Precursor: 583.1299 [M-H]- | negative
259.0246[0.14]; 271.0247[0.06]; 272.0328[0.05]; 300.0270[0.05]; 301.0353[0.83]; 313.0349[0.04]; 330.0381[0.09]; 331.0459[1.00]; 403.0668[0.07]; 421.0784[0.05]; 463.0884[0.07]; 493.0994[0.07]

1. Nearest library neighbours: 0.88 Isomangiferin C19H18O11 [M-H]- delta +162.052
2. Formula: C25H28O16
3. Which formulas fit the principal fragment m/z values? 493.0994 C22H21O13-; 331.0459 C16H11O8-; 330.0381 C16H10O8-; 301.0353 C15H9O7-; 259.0246 C13H7O6-
4. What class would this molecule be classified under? Organoheterocyclic compounds / Benzopyrans
5. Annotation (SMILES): O=c1c2cc(OC3OC(CO)C(O)C(O)C3O)c(O)cc2oc2cc(O)c(C3OC(CO)C(O)C(O)C3O)c(O)c12
6. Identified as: Neomangiferin
7. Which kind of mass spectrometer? Orbitrap ID-X
8. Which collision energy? NCE 45
